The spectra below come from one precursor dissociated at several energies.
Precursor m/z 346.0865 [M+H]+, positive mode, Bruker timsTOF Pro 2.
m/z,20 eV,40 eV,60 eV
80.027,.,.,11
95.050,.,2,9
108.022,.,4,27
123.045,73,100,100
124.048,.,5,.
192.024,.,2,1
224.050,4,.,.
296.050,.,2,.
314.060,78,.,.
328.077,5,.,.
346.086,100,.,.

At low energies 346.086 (C16H16N3O4S+) dominates the spectrum; 123.045 (C7H7O2+) does so at high energies.
For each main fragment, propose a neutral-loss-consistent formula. 314.060 C15H12N3O3S+; 123.045 C7H7O2+. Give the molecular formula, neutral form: C16H15N3O4S. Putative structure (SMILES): CCc1occc1C(=O)Nc1nc(-c2c[nH]c(C(=O)OC)c2)cs1.
